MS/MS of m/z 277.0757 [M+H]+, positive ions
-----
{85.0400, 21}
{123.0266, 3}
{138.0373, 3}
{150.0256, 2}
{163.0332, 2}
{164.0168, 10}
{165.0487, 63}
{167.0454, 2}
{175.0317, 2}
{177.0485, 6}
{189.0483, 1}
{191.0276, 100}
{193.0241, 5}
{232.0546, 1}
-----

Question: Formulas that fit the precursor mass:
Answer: C13H18Cl2O2 (+0.1 ppm), C12H12N4O2S (+1.2 ppm), C14H10F2N2O2 (-9.5 ppm); 44 CHNOPSFCl formulas within 10 ppm
Question: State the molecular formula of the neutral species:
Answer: C12H12N4O2S
Question: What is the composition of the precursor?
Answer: C12H13N4O2S+
Question: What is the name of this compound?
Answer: N-(6-methyl-1,3-benzothiazol-2-yl)-2-oxoimidazolidine-4-carboxamide
Question: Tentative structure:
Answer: Cc1ccc2nc(NC(=O)C3CNC(=O)N3)sc2c1
Question: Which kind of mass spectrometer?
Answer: Bruker timsTOF Pro 2
Question: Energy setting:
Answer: 40 eV
Question: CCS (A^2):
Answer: 157.2
